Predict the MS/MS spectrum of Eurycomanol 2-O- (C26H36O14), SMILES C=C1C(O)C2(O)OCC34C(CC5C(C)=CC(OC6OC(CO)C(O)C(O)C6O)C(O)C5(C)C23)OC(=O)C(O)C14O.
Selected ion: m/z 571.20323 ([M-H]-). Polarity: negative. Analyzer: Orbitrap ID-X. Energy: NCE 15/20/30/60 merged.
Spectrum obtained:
| m/z | rel. int. | ion |
|---|---|---|
| 59.01321 | 100 | C2H3O2- |
| 71.01319 | 43 | C3H3O2- |
| 85.02883 | 11 | C4H5O2- |
| 89.02378 | 24 | C3H5O3- |
| 99.04456 | 14 | C5H7O2- |
| 101.02376 | 26 | C4H5O3- |
| 113.02376 | 15 | C5H5O3- |
| 119.03428 | 15 | C4H7O4- |
| 125.02374 | 44 | C6H5O3- |
| 267.10199 | 14 | C17H15O3- |
| 283.13323 | 40 | C18H19O3- |
| 299.12826 | 11 | C18H19O4- |
| 301.14369 | 17 | C18H21O4- |
| 463.19689 | 65 | C24H31O9- |
| 507.18653 | 19 | C25H31O11- |
| 553.19227 | 23 | C26H33O13- |
